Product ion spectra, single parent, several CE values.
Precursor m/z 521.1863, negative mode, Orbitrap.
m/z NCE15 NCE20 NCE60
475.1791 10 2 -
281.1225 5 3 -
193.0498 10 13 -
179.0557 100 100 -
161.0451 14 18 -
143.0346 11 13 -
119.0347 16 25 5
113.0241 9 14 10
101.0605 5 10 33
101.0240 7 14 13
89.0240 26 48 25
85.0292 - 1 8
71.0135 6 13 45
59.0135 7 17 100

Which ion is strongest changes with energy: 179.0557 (C6H11O6-) at the low end, 59.0135 (C2H3O2-) at the high end.
1. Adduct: [M+HCOO]-
2. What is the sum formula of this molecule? C21H32O12
3. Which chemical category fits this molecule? Organooxygen compounds / Carbohydrates and carbohydrate conjugates
4. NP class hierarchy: Terpenoids / Monoterpenoids
5. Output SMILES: CC(C)CC(=O)OC1OC=C(COC2OC(CO)C(O)C(O)C2O)C2C3OC3C(O)(CO)C12
6. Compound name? Kanokoside A
7. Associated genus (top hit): Valeriana
